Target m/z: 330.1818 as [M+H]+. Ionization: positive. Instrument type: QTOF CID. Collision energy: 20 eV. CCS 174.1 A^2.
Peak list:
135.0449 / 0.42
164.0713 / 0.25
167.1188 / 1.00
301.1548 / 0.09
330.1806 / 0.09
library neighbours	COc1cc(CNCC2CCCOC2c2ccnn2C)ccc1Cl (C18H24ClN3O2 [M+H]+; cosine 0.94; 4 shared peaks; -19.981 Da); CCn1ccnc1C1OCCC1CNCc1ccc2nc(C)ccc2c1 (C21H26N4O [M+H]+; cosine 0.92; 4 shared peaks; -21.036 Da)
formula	C18H23N3O3
smiles	CCn1nccc1C1OCCC1CNCc1cccc2c1OCO2
name	[(1,3-dioxaindan-4-yl)methyl]({[(2R,3S)-2-(1-ethyl-1H-pyrazol-5-yl)oxolan-3-yl]methyl})amine
